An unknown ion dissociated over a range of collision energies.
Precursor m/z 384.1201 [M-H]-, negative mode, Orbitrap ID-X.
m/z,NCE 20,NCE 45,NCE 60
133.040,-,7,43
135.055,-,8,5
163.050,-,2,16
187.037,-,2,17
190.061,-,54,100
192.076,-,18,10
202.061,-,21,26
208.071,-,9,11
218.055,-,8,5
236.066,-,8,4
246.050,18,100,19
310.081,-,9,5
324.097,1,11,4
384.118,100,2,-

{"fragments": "324.097 C17H14N3O4-, 246.050 C11H8N3O4-, 208.071 C9H10N3O3-, 202.061 C10H8N3O2-, 192.076 C9H10N3O2-, 190.061 C9H8N3O2-, 163.050 C8H7N2O2-, 133.040 C7H5N2O-", "formula": "C19H19N3O6", "smiles": "COc1cccc(C2C3=C(COC3=O)Nc3c2c(=O)n(C)c(=O)n3C)c1OC"}
